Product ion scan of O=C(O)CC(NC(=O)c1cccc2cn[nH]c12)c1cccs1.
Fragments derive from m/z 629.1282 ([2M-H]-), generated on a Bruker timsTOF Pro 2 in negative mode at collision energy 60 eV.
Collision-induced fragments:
| ProductMz | RA |
| --- | --- |
| 109.012 | 0.03 |
| 117.046 | 0.09 |
| 142.041 | 0.07 |
| 153.000 | 0.05 |
| 160.052 | 1.00 |
CCS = 235.5
